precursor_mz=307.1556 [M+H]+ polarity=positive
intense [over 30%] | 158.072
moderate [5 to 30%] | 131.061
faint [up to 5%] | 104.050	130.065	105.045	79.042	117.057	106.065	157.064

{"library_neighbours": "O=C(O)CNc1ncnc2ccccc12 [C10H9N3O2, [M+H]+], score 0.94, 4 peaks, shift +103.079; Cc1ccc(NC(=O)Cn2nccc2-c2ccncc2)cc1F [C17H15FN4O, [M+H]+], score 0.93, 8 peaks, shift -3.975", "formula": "C18H18N4O", "precursor_ion": "C18H19N4O+", "name": "N-ethyl-N-phenyl-2-[5-(pyridin-4-yl)-1H-pyrazol-1-yl]acetamide", "smiles": "CCN(C(=O)Cn1nccc1-c1ccncc1)c1ccccc1", "instrument": "Bruker timsTOF Pro 2", "collision_energy": "60 eV", "ccs": "182.8"}
